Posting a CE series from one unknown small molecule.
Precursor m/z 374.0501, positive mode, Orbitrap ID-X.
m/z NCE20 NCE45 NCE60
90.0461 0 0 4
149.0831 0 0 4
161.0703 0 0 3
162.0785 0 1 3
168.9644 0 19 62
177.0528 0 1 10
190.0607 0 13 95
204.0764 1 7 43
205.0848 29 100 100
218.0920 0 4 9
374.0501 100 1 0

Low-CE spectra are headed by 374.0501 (C17H17BrN3O2+); high-CE spectra are headed by 205.0848 (C10H11N3O2+).
ADDUCT	[M+H]+
FORMULA	C17H16BrN3O2
SMILES	O=c1[nH]n2c(=O)c3c([nH]c2c1Cc1cccc(Br)c1)CCCC3
